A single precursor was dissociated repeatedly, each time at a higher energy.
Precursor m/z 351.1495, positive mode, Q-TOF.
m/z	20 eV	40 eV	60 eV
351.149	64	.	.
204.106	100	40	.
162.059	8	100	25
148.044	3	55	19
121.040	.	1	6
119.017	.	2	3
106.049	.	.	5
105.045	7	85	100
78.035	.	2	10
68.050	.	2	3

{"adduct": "[M+H]+", "formula": "C16H22N4O3S", "smiles": "C1C(N(CCCC)Cc2nc(-c3cccnc3)no2)CCS1(=O)=O"}
